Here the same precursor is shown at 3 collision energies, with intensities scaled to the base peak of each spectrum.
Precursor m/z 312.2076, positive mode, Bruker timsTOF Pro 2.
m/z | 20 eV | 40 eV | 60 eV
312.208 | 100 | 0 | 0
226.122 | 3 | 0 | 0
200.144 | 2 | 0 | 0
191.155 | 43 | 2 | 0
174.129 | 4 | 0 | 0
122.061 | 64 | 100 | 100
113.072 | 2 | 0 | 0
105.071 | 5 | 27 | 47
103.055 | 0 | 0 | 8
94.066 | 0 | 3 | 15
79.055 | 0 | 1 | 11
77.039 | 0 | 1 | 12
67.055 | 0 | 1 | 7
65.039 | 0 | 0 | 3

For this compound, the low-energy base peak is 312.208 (C19H26N3O+) and the high-energy base peak is 122.061 (C7H8NO+).
The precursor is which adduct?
[M+H]+
Neutral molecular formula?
C19H25N3O
2D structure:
Cc1ccc(CN2CCC(NC(=O)c3cc(C)[nH]c3C)C2)cc1
